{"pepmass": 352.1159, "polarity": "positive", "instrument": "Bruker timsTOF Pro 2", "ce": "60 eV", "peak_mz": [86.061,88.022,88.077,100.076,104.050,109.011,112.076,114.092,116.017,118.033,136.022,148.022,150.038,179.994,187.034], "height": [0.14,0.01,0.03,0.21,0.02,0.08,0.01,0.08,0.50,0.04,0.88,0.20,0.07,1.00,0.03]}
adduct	[M+H]+
formula	C16H21N3O2S2
rdbe	8
smiles	c1cccc2nc(CSCC(=O)NCCN3CCOCC3)sc12
